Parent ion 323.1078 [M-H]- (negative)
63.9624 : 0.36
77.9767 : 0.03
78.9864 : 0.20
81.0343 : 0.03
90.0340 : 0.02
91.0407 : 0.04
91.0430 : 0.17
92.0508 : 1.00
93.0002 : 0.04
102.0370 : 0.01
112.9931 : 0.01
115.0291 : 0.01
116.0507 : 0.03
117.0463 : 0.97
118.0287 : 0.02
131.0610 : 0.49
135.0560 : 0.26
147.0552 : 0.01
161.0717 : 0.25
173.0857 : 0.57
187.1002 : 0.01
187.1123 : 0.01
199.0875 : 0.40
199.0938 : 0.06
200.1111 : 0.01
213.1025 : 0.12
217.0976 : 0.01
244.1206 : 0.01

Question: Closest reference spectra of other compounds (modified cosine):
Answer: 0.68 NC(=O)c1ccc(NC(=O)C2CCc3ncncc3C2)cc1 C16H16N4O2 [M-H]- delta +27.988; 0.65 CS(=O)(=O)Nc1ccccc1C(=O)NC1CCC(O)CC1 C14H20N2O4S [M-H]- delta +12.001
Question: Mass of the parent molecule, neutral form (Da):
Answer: 324.1144
Question: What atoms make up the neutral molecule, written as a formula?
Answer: C15H20N2O4S
Question: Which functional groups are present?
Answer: amide, sulfone, benzene ring
Question: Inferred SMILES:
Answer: CC1CC1C(=O)Nc1ccc(C(=O)NCCS(C)(=O)=O)cc1
Question: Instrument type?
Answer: Bruker timsTOF Pro 2
Question: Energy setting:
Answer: 60 eV
Question: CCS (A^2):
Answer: 186.3
